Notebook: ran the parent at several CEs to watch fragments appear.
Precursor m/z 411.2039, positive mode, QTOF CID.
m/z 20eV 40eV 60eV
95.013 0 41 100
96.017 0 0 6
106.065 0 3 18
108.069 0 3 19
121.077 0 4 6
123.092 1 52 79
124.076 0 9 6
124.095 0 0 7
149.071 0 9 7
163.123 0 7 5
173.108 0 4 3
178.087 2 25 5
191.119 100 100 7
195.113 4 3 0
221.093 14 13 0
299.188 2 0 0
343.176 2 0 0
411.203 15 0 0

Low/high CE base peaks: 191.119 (C11H15N2O+) / 95.013 (C5H3O2+).
{"adduct": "[M+H]+", "formula": "C22H26N4O4", "smiles": "C1CC(NC(=O)Nc2cc(NC(=O)C3CC3)ccc2C)CCN1C(=O)c1ccoc1"}
